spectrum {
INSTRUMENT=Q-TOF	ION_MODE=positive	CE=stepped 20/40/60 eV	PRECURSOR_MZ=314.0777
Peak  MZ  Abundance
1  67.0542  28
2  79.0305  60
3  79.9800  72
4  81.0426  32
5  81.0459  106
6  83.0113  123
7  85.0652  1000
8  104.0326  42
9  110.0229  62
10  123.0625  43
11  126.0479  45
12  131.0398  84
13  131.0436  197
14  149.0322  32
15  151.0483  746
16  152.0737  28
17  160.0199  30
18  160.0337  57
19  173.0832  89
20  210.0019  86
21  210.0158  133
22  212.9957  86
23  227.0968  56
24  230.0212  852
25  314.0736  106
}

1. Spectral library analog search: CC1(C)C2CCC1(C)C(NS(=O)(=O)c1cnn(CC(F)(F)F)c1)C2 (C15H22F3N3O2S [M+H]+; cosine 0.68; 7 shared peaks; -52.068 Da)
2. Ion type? [M+H]+
3. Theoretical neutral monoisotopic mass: 313.0708
4. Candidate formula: C10H14F3N3O3S
5. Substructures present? sulfonamide; pyrazole; trifluoromethyl
6. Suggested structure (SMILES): CC1(NS(=O)(=O)c2cnn(CC(F)(F)F)c2)CCOC1
